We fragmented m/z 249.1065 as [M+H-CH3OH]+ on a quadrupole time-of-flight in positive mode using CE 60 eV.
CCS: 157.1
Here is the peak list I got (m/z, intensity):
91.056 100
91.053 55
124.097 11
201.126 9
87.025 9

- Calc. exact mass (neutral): 280.1245
- Precursor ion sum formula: C13H17N2OS+
- Peak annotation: 91.056 C4H11S+, 91.053 C7H7+, 87.025 C4H7S+
- Interpret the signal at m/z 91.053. C7H7+
- What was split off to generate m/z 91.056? C9H6N2O
- Do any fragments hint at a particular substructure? 91.053 = benzyl/tropylium
- Formula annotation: C14H20N2O2S
- Ring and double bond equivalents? 6
- Substructures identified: methoxy; urea; thioether; benzene ring
- Give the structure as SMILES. COCc1ccc(CNC(=O)N2CCSCC2)cc1
